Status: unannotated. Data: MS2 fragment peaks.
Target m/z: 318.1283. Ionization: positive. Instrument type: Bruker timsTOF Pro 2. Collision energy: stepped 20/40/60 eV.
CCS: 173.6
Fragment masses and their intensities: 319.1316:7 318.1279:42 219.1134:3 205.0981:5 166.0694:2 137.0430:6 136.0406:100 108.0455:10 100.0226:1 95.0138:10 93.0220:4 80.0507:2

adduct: [M+H]+
formula: C16H19N3O2S
groups: amide; methoxy; pyridine; piperidine; thiazole
smiles: COc1ccc(C(=O)N2CCCCC2c2nc(C)cs2)cn1
name: 2-methoxy-5-[2-(4-methyl-1,3-thiazol-2-yl)piperidine-1-carbonyl]pyridine
